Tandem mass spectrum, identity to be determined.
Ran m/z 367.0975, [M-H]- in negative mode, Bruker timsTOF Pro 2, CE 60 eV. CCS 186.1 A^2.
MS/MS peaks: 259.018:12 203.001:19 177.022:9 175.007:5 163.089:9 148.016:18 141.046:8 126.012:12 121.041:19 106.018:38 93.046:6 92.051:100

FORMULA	C19H17ClN4O2
SMILES	c1ccc(NC(=O)CN(C)C(=O)c2cnn(-c3cccc(Cl)c3)c2)cc1
